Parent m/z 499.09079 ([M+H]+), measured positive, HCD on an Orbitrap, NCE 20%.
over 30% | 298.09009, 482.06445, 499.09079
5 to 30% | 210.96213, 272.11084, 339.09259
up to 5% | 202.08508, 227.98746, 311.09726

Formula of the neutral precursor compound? C25H23ClN2O3S2
Can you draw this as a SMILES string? O=C1CC(c2ccc(N3CCOCC3)cc2)(c2ccsc2)NC(=O)C1Sc1ccccc1Cl
